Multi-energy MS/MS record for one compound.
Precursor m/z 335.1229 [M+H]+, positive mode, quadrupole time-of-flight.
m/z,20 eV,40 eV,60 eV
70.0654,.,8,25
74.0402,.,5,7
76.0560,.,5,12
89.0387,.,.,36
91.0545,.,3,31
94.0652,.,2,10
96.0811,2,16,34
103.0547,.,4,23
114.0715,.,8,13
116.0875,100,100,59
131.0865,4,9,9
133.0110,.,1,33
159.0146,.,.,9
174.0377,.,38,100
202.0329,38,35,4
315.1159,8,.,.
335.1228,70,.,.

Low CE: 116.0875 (C6H11FN+) most intense. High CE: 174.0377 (C10H8NS+) most intense.
Q: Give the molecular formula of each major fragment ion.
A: 174.0377 C10H8NS+, 116.0875 C6H11FN+, 114.0715 C6H9FN+, 103.0547 C8H7+, 96.0811 C6H10N+, 91.0545 C7H7+, 89.0387 C7H5+, 76.0560 C3H7FN+
Q: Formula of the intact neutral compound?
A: C17H19FN2O2S
Q: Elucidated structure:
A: Cc1nc(-c2cccc(C(=O)OC3CCN(CCF)C3)c2)cs1
